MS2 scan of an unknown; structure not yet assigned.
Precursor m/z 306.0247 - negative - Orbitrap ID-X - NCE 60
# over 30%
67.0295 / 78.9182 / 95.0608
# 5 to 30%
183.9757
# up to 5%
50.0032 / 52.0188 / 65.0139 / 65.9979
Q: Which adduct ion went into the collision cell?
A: [M-H]-
Q: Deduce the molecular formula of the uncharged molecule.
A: C13H14BrN3O
Q: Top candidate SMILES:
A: CCn1cc(C(=O)Nc2ccc(Br)c(C)c2)cn1
Q: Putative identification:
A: N-(4-bromo-3-methylphenyl)-1-ethyl-1H-pyrazole-4-carboxamide
